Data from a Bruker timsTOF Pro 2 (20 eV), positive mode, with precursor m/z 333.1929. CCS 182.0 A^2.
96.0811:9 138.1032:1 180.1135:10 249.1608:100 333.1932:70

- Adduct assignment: [M+H]+
- Candidate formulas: C17H24N4O3 (+2.4 ppm), C17H32O2S2 (+3.8 ppm), C14H28ClF3N2O (+4.2 ppm), C12H25ClN8O (+4.9 ppm); 25 CHNOPSFCl formulas within 10 ppm
- Based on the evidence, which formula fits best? C17H24N4O3
- Elemental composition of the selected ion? C17H25N4O3+
- Assign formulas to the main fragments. 249.1608 C14H21N2O2+; 180.1135 C9H14N3O+; 96.0811 C6H10N+
- Annotated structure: Cc1nc(CN2CCCC(NC(=O)c3occc3C(C)C)C2)no1
